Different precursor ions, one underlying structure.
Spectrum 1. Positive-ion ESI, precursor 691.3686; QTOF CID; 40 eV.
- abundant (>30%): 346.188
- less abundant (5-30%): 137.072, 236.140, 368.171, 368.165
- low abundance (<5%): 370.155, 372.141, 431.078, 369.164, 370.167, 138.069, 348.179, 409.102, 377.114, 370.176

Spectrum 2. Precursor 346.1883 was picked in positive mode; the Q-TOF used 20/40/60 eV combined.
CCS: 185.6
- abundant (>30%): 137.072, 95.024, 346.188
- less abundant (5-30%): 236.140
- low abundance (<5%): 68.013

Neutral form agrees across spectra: 345.1807 from 691.3686 as [2M+H]+; 345.1810 from 346.1883 as [M+H]+.
FORMULA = C17H23N5O3
FRAGMENTS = from the [2M+H]+ precursor, 346.188 C17H24N5O3+, 236.140 C12H18N3O2+, 137.072 C7H9N2O+
SMILES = CC1OCCN(C(=O)c2cn(C(C)C)cn2)C1c1nc(C2CC2)no1
